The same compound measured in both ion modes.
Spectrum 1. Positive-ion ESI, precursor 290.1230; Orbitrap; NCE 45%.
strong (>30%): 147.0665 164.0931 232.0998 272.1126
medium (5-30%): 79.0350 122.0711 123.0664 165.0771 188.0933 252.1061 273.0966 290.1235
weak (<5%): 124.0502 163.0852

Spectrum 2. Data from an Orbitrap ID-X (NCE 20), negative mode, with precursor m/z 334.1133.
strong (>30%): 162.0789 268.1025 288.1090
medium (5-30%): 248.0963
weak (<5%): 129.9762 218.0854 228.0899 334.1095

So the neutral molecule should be 289.1157 from 290.1230 as [M+H]+; 289.1151 from 334.1133 as [M+HCOO]-.
formula	C11H14F3N5O
fragments	from the [M+HCOO]- precursor, 288.1090 C11H13F3N5O-; 162.0789 C7H8N5-
smiles	Cc1nc(NC(CO)CC(F)(F)F)c2cnn(C)c2n1
